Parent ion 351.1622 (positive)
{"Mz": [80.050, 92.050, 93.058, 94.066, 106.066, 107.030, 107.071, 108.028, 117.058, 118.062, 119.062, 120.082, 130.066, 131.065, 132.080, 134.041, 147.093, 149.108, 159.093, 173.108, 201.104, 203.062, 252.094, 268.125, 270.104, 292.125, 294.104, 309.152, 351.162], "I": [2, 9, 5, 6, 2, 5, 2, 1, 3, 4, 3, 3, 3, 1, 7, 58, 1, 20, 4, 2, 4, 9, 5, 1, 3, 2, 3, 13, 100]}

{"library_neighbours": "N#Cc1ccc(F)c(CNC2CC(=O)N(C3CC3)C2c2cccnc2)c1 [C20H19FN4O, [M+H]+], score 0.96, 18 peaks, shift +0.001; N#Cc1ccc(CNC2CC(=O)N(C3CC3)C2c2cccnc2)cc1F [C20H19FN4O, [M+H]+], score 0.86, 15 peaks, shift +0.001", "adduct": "[M+H]+", "formula": "C20H19FN4O", "name": "5-({[(2S,3R)-1-cyclopropyl-5-oxo-2-(pyridin-3-yl)pyrrolidin-3-yl]amino}methyl)-2-fluorobenzonitrile", "smiles": "N#Cc1cc(CNC2CC(=O)N(C3CC3)C2c2cccnc2)ccc1F", "instrument": "Bruker timsTOF Pro 2", "collision_energy": "stepped 20/40/60 eV", "ccs": "181.3"}
